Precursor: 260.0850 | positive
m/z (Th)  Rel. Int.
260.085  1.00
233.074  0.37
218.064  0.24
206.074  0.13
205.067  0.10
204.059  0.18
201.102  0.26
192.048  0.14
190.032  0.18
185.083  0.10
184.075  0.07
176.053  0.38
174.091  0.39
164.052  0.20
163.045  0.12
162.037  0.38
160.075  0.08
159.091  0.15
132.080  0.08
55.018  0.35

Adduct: [M+H]+
Candidate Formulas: C13H13N3OS (-0.8 ppm), C7H12F3N3O4 (-1.0 ppm), C8H13F4N3S (+4.2 ppm); 10 CHNOPSFCl formulas within 5 ppm
Formula: C13H13N3OS
Fragments: 233.074 C12H13N2OS+, 204.059 C10H10N3S+, 55.018 C3H3O+
Smiles: CN1C(=O)CCc2cc(-c3csc(N)n3)ccc21
Instrument: Orbitrap ID-X
Collision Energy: NCE 45%
